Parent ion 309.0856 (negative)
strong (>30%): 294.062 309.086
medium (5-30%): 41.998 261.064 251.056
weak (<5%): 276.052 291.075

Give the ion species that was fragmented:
[M-H]-
What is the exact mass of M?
310.0929
Write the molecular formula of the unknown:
C15H13F3N2O2
What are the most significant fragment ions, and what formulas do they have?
294.062 C14H9F3N2O2-; 276.052 C14H7F3N2O-; 261.064 C14H8F3N2-; 251.056 C13H8F3NO-; 41.998 CNO-
What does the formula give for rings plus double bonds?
9
SMILES:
FC(F)(F)c1cccc(Nc2ccc(OC)cc2C(N)=O)c1
Instrument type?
Orbitrap ID-X
CE:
30% (normalized)
